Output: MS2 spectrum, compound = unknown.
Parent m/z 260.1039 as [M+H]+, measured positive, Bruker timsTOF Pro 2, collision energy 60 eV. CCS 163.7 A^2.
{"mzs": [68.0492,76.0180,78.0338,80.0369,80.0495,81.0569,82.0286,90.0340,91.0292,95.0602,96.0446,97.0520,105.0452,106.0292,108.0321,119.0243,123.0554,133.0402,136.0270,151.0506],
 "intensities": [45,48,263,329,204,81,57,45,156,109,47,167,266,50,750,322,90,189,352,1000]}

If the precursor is [M+H]+, then M = 260.1039 - 1.0073 = 259.0966 Da.
Searched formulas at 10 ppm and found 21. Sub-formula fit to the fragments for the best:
C10H14FN3O4 -0.8 ppm, 87%
C13H13N3O3 +3.6 ppm, 98%
C8H14ClN7O +6.9 ppm, 87%
C7H14N7O2P +7.6 ppm, 98%
Rather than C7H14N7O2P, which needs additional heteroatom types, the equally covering C13H13N3O3 is selected (+3.6 ppm, RDBE 9).
Sub-formulas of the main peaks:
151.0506 C7H7N2O2+, loss of C6H7NO
136.0270 C6H4N2O2+, loss of C7H10NO
119.0243 C6H3N2O+, loss of C7H11NO2
108.0321 C5H4N2O+, loss of C8H10NO2
80.0369 C4H4N2+, loss of C9H10NO3
Fragmentation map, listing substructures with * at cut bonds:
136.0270 *C(=O)Nc1ccc(=O)n(*)c1
108.0321 *Nc1ccc(=O)n(*)c1
The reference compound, Cn1cc(NC(=O)c2cc(C3CC3)on2)ccc1=O, has the formula C13H13N3O3.
